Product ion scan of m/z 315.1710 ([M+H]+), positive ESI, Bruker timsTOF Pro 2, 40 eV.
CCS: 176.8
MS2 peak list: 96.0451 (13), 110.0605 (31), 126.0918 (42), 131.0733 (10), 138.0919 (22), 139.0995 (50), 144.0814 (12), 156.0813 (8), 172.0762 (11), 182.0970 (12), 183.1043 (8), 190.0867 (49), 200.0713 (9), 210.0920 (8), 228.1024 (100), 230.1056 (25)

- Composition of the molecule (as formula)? C18H22N2O3
- Structure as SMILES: CCCc1nc(C)c(CN2CCCc3c(C(=O)O)cccc32)o1
